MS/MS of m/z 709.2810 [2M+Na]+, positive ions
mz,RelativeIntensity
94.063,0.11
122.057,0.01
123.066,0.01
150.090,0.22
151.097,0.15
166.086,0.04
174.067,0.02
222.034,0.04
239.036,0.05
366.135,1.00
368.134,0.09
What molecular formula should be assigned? C16H25NO5S
Molecular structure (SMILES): CCN(CC)C(=O)C(C)S(=O)(=O)c1cc(OC)c(OC)cc1C
Which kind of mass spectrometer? Bruker timsTOF Pro 2
Which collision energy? 60 eV
Collision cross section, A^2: 267.0
